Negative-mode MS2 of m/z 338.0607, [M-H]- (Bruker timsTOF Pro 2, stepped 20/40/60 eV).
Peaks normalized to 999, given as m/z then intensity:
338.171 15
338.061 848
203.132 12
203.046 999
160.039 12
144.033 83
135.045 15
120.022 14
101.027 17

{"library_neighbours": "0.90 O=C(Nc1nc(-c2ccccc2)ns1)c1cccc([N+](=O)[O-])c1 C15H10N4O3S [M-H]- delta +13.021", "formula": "C17H13N3O3S", "smiles": "COC(=O)c1cccc(C(=O)Nc2nnc(-c3ccccc3)s2)c1"}
